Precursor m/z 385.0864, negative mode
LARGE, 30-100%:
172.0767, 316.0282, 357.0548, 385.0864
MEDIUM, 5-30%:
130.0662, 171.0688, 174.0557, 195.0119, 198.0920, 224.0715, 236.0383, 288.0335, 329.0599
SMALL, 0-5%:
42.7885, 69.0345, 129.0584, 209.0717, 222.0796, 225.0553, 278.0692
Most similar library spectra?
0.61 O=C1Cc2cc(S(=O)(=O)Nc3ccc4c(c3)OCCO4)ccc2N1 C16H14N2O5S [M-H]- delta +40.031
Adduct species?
[M-H]-
Neutral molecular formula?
C19H18N2O5S
Canonical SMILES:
Cc1noc(C)c1-c1ccc(S(=O)(=O)Nc2ccc3c(c2)OCCO3)cc1
Exam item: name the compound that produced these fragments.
N-(2,3-DIHYDRO-1,4-BENZODIOXIN-6-YL)-4-(3,5-DIMETHYL-1,2-OXAZOL-4-YL)BENZENE-1-SULFONAMIDE
Instrument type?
Orbitrap ID-X, MSn scans merged into one pseudo-MS2
Collision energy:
merged NCE 20/40/45/60
